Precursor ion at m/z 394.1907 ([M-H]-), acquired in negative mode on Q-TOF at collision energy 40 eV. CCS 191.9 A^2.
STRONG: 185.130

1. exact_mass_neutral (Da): 395.1976
2. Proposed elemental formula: C20H30ClN3O3
3. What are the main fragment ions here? 185.130 C9H17N2O2-
4. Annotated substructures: carboxylic acid, tertiary amine, urea, benzene ring, aryl chloride
5. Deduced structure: CC(C)C(NC(=O)N1CCCC(N(C)CC(=O)O)CC1)c1ccccc1Cl
